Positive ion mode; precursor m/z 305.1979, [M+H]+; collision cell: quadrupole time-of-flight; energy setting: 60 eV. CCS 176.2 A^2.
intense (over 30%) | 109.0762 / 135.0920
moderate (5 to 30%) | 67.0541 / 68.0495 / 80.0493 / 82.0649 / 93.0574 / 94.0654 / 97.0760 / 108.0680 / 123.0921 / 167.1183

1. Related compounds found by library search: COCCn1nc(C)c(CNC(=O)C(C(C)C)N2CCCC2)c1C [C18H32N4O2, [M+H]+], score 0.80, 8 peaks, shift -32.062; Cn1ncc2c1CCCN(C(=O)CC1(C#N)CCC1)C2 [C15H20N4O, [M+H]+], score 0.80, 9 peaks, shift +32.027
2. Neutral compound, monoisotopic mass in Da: 304.1899
3. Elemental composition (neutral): C16H24N4O2
4. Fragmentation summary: 135.0920 C8H11N2+; 123.0921 C7H11N2+; 109.0762 C6H9N2+; 94.0654 C6H8N+; 68.0495 C4H6N+
5. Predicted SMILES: C(#N)C1(C(=O)NCc2c(C)nn(CCOC)c2C)CCCC1
